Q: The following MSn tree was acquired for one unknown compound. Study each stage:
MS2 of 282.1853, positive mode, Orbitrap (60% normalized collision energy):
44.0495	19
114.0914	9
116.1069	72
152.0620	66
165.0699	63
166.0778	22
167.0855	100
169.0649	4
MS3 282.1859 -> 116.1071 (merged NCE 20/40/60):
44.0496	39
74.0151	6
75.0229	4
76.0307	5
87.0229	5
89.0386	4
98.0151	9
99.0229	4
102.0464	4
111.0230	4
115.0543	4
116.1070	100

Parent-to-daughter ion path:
C19H24NO+ -(C13H10)-> C6H14NO+
- which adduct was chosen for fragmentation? [M+H]+
- Best-fit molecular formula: C19H23NO
- Into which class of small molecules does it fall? Benzene and substituted derivatives / Diphenylmethanes
- Compound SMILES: CN1CCC(OC(c2ccccc2)c2ccccc2)CC1
- Which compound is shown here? diphenylpyraline
